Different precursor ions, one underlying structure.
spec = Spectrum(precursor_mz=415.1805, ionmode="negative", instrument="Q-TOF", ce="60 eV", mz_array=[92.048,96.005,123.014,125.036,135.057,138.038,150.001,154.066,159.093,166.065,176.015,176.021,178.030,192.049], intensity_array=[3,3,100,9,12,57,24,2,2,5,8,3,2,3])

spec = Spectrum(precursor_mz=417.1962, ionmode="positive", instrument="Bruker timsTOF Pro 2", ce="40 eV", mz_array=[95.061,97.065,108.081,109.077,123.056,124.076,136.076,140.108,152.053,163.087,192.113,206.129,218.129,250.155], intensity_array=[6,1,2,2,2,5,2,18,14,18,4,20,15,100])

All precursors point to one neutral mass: 416.1878 from 415.1805 as [M-H]-; 416.1889 from 417.1962 as [M+H]+.
{"formula": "C21H28N4O3S", "fragments": "from the [M-H]- precursor, 150.001 C7H4NOS-; 138.038 C7H8NS-; 135.057 C7H7N2O-; 125.036 C5H5N2O2-", "smiles": "COC1(c2nc(C3CC3)no2)CCN(C(C)C(=O)Nc2cccc(SC)c2)CC1"}
